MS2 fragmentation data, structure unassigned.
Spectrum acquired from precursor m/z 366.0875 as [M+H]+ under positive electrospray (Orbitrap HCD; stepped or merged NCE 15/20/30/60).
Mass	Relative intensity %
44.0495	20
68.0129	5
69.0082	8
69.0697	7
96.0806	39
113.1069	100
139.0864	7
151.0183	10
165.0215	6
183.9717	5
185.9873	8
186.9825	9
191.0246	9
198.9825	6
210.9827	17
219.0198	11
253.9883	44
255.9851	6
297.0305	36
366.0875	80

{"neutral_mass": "365.0810", "precursor_ion": "C16H18Cl2N5O+", "fragments": "297.0305 C12H11Cl2N4O+, 253.9883 C10H6Cl2N3O+, 113.1069 C6H13N2+, 96.0806 C6H10N+, 44.0495 C2H6N+", "formula": "C16H17Cl2N5O", "rdbe": "10", "groups": "tertiary amine; urea; benzene ring; pyrazole; aryl chloride", "smiles": "O=C(NCCN1CC=CC1)Nc1ccn(-c2ccc(Cl)cc2Cl)n1"}
